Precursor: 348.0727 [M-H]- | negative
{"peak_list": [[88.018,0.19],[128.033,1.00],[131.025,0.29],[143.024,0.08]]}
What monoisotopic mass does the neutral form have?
349.0793
Formula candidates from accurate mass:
C17H14ClF2N3O (+1.8 ppm), C20H13ClFN3 (+5.1 ppm), C14H20FNO4S2 (-5.2 ppm); 96 CHNOPSFCl formulas within 10 ppm
Formula:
C17H14ClF2N3O
Compound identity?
N-[2-(5-chloro-1H-indol-3-yl)ethyl]-2,2-difluoro-2-(pyridin-3-yl)acetamide
Structure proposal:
O=C(NCCc1c[nH]c2ccc(Cl)cc12)C(F)(F)c1cccnc1
Which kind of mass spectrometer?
Bruker timsTOF Pro 2
Collision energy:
60 eV
CCS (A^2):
197.6
